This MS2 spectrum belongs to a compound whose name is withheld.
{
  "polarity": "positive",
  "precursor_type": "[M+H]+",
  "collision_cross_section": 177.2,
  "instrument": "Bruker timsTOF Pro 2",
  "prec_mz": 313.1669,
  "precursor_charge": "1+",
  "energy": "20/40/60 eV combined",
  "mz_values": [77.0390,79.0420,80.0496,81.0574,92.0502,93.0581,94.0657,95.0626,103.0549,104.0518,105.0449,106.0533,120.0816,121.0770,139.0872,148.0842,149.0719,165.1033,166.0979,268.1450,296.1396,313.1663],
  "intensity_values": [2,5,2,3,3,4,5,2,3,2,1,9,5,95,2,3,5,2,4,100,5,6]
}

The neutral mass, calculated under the [M+H]+ assumption, is 313.1669 - 1.0073 = 312.1596 Da.
Filtering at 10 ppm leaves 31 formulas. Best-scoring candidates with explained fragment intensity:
C14H21FN4O3 -0.5 ppm, 60%
C17H20N4O2 +3.2 ppm, 97%
C10H17FN10O +8.1 ppm, 99%
Fragment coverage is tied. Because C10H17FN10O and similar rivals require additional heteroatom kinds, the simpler C17H20N4O2 is chosen (+3.2 ppm; RDBE 10).
The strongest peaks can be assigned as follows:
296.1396 C17H18N3O2+, loss of ammonia (H3N)
268.1450 C16H18N3O+, loss of formamide (or NH3 + CO) (CH3NO)
166.0979 C8H12N3O+, loss of C9H9NO
149.0719 C8H9N2O+, loss of C9H12N2O
121.0770 C7H9N2+, loss of C10H12N2O2
120.0816 C8H10N+, loss of C9H11N3O2
106.0533 C6H6N2+, loss of C11H15N2O2
79.0420 C5H5N+, loss of C12H16N3O2
Parts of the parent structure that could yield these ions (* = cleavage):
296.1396 *C(=O)C(C)(NC(=O)c1cc(N(C)C)ccn1)c1ccccc1
268.1450 *C(C)(NC(=O)c1cc(N(C)C)ccn1)c1ccccc1
166.0979 *NC(=O)c1cc(N(C)C)ccn1
149.0719 *C(=O)c1cc(N(C)C)ccn1
We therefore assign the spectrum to CN(C)c1ccnc(C(=O)NC(C)(C(N)=O)c2ccccc2)c1, a compound of formula C17H20N4O2.
